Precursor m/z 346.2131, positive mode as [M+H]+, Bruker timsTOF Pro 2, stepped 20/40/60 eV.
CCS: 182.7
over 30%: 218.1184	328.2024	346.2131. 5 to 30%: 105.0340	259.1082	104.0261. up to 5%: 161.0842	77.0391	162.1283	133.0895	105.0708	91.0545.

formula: C19H27N3O3
fragments: 328.2024 C19H26N3O2+; 259.1082 C14H15N2O3+; 218.1184 C13H16NO2+; 161.0842 C10H11NO+; 105.0340 C7H5O+
smiles: CCCN(CC)C(=O)c1ccc(C(=O)NCC2CCCC(=O)N2)cc1
name: N1-ethyl-N4-{[(2R)-6-oxopiperidin-2-yl]methyl}-N1-propylbenzene-1,4-dicarboxamide
